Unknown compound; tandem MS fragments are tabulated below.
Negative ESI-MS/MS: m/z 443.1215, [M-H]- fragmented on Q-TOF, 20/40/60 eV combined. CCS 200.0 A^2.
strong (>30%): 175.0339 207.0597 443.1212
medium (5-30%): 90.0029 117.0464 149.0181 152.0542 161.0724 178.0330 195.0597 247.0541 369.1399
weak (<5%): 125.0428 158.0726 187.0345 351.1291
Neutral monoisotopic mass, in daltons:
444.1290
Which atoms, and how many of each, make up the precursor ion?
C21H23N4O3S2-
Give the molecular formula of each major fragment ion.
207.0597 C10H11N2OS-, 175.0339 C9H7N2S-, 152.0542 C8H10NS-, 149.0181 C7H5N2S-, 90.0029 C2H4NOS-
Note: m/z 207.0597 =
C10H11N2OS-
Which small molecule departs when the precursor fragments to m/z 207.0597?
C11H12N2O2S
Write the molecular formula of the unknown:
C21H24N4O3S2
Double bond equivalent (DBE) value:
12
Detected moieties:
amide; methoxy; thioether; benzene ring; thiophene; imidazole
Resolved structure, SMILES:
COCCn1c(SCC(=O)Nc2sc3c(c2C(N)=O)CCCC3)nc2ccccc21
